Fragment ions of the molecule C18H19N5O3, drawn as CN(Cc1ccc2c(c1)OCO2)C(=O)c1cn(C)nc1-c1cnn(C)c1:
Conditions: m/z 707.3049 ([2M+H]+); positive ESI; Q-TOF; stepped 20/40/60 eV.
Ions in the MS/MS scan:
135.0446 48 C8H7O2+
189.0772 6 C9H9N4O+
232.1195 3 C11H14N5O+
323.1144 4 C17H15N4O3+
354.1567 100 C18H20N5O3+
CCS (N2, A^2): 261.3
